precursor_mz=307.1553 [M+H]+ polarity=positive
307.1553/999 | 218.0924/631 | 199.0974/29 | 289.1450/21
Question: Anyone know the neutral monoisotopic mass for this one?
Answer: 306.1481
Question: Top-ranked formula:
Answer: C18H18N4O
Question: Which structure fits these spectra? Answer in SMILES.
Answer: c1cc(-n2nc(C(=O)N(C)c3ccccc3)nc2C)ccc1C
Question: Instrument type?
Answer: Orbitrap ID-X
Question: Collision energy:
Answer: NCE 20%
